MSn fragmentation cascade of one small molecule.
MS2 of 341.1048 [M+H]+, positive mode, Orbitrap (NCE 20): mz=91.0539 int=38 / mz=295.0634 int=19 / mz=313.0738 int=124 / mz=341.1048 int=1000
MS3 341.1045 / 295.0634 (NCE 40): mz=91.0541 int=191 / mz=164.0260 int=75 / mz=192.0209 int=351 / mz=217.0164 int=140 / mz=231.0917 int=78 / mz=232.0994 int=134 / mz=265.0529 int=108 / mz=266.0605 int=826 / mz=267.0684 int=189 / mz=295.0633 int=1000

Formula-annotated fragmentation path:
C19H18ClN2O2+, minus C2H6O gives C17H12ClN2O+
1. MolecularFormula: C19H17ClN2O2
2. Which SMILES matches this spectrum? CCOC(=O)c1cnc2c(Cl)cccc2c1NCc1ccccc1
3. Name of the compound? ethyl 4-(benzylamino)-8-chloro-3-quinolinecarboxylate
